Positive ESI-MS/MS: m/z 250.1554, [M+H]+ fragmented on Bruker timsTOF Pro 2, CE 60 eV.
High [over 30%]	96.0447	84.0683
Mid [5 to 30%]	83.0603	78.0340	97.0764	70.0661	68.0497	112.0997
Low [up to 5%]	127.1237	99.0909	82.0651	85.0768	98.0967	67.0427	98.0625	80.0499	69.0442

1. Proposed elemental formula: C13H19N3O2
2. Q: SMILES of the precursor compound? CC(Oc1cccnc1)C(=O)N1CCNCC1C
